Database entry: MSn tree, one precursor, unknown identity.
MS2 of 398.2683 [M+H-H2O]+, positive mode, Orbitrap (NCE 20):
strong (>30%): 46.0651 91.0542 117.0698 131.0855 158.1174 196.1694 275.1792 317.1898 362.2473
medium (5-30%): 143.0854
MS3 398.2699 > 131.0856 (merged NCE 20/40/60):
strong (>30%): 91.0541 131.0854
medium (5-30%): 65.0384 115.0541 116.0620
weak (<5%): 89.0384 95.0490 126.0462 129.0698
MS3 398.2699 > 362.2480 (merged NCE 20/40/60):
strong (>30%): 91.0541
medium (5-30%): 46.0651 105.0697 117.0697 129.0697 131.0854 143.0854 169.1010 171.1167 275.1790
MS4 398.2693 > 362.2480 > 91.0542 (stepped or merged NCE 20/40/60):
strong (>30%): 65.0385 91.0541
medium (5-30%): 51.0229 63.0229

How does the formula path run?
C25H36NO3+ -(C15H25NO3)-> C10H11+
C25H36NO3+ -(H4O2)-> C25H32NO+ -(C18H25NO)-> C7H7+
1. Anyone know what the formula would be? C25H37NO4
2. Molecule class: Eicosanoids
3. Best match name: Bimatoprost
4. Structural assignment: CCNC(=O)CCCC=CCC1C(O)CC(O)C1C=CC(O)CCc1ccccc1
